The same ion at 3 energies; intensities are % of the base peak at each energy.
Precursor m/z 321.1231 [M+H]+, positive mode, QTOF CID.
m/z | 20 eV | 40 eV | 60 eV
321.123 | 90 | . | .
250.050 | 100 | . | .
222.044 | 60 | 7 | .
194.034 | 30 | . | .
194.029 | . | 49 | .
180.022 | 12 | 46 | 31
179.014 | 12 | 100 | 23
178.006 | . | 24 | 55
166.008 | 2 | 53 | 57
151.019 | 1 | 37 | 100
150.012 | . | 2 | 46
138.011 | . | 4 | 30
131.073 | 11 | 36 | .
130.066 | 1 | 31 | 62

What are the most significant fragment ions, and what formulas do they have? 250.050 C10H9ClN5O+; 180.022 C9H7ClNO+; 178.006 C9H5ClNO+; 166.008 C8H5ClNO+; 150.012 C8H5ClN+; 138.011 C7H5ClN+. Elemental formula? C14H17ClN6O. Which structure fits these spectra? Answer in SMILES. Cn1nnc(CNc2ccc(Cl)cc2C(=O)N2CCCC2)n1. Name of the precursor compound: 4-chloro-N-[(2-methyl-2H-1,2,3,4-tetrazol-5-yl)methyl]-2-(pyrrolidine-1-carbonyl)aniline.
